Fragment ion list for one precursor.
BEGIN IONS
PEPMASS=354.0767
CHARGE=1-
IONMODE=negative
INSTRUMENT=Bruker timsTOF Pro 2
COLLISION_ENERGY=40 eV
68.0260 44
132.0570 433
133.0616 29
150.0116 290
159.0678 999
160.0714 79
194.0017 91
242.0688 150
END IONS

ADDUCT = [M-H]-
FORMULA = C17H14ClN5O2
SMILES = O=C(CNC(=O)c1ccccc1Cl)Nc1cccc(-n2cnnc2)c1
